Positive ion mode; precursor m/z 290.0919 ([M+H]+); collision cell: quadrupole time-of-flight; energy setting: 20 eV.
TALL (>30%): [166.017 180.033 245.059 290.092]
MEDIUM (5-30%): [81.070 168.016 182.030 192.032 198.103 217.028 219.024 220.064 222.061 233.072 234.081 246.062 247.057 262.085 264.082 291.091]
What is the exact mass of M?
289.0843
Formula, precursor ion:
C12H13ClN7+
Annotate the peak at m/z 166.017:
C7H5ClN3+
Provide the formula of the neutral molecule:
C12H12ClN7
Present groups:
nitrile, pyridine, piperidine, aryl chloride
Best-matching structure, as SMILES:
N#Cc1cnc(N2CCCC(c3nnn[nH]3)C2)c(Cl)c1
